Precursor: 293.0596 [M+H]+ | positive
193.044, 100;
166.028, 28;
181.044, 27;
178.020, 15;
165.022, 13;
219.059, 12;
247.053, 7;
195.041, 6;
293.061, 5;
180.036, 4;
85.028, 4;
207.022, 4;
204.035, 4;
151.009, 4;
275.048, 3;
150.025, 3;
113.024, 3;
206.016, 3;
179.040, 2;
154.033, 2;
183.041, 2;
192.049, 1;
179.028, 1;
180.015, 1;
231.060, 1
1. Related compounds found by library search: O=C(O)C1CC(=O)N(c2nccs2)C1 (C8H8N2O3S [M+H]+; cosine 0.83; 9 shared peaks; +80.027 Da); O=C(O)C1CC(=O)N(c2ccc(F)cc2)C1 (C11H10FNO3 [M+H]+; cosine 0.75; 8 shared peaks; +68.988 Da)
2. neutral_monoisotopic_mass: 292.0518
3. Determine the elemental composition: C13H12N2O4S
4. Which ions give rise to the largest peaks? 247.053 C12H11N2O2S+, 219.059 C11H11N2OS+, 193.044 C9H9N2OS+, 181.044 C8H9N2OS+, 178.020 C8H6N2OS+
5. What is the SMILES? COc1ccc2nc(N3CC(C(=O)O)CC3=O)sc2c1
6. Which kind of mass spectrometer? Bruker timsTOF Pro 2
7. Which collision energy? 40 eV
8. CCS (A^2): 161.9
